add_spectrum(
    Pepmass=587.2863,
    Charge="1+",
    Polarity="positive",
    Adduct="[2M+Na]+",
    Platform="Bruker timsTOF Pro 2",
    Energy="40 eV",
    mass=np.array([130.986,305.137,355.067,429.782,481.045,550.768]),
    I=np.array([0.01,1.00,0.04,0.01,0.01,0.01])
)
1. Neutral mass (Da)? 282.1481
2. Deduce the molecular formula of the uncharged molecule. C16H18N4O
3. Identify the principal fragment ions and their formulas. 305.137 C16H18N4NaO+
4. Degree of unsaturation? 10
